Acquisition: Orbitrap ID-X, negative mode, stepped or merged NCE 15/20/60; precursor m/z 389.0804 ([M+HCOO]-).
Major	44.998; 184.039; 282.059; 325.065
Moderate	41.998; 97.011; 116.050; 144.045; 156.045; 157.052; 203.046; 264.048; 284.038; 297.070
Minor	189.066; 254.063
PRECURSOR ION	C18H17N2O6S-
FRAGMENTS	325.065 C17H13N2O3S-; 297.070 C16H13N2O2S-; 284.038 C15H10NO3S-; 282.059 C16H12NO2S-; 264.048 C16H10NOS-; 184.039 C11H6NO2-; 97.011 C5H5S-; 41.998 CNO-
DIAGNOSTIC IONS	41.998 = cyanate
FORMULA	C17H16N2O4S
SMILES	Cc1ccc(C(=O)CC2(O)C(=O)N(CC(N)=O)c3ccccc32)s1
